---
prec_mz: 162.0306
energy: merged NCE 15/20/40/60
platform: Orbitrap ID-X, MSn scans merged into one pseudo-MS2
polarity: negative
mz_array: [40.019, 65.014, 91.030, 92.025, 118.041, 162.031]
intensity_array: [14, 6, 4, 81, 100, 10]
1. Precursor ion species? [M-H]-
2. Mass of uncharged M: 163.0382
3. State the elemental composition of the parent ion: C7H4N3O2-
4. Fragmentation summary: 118.041 C6H4N3-
5. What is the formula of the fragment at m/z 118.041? C6H4N3-
6. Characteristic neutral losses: CO2 (carbon dioxide) to 118.041
7. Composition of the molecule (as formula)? C7H5N3O2
8. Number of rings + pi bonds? 7
9. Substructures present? carboxylic acid; imidazole; pyrimidine
10. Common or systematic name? IMIDAZO[1,2-A]PYRIMIDINE-6-CARBOXYLIC ACID
11. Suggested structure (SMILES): O=C(O)c1cnc2nccn2c1
